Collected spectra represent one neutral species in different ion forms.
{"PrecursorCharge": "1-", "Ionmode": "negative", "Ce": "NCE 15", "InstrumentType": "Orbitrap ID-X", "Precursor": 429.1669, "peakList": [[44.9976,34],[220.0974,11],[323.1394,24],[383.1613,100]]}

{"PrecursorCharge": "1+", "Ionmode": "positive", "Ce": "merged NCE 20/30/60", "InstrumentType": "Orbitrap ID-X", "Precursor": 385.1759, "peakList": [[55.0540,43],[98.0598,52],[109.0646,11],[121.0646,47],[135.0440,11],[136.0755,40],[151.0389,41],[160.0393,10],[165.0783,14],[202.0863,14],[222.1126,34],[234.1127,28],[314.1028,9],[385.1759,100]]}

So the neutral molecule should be 384.1687 from 429.1669 as [M+HCOO]-, 384.1686 from 385.1759 as [M+H]+.
Q: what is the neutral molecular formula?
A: C21H24N2O5
Q: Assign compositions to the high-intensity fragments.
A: from the [M+H]+ precursor, 151.0389 C8H7O3+; 136.0755 C8H10NO+; 121.0646 C8H9O+; 98.0598 C5H8NO+; 55.0540 C4H7+
Q: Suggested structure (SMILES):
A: COc1ccc(NC(=O)COc2ccc(C(=O)N3CCCC3)cc2OC)cc1
